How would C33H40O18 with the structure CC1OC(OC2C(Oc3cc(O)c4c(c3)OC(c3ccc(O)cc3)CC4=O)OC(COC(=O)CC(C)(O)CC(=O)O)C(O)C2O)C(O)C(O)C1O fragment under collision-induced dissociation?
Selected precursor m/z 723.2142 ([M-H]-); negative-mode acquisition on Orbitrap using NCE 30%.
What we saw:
TALL: 57.034 [C3H5O-], 271.060 [C15H11O5-] | MEDIUM: 101.024 [C4H5O3-], 151.003 [C7H3O4-], 579.171 [C27H31O14-]
